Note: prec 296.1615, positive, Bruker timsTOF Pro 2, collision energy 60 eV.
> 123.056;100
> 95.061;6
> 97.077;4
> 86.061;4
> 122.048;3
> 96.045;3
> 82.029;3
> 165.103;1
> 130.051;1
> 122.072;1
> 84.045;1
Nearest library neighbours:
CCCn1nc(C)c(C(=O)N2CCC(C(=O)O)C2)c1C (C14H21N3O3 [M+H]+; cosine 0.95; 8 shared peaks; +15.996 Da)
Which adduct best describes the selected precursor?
[M+H]+
Enter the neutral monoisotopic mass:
295.1532
Which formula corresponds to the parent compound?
C14H21N3O4
Precursor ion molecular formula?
C14H22N3O4+
Formula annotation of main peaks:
123.056 C6H7N2O+, 122.048 C6H6N2O+, 97.077 C5H9N2+, 95.061 C5H7N2+, 86.061 C4H8NO+
DBE:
6
Which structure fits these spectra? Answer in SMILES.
C1C(C(=O)O)OCCN1C(=O)c1c(C)nn(CCC)c1C
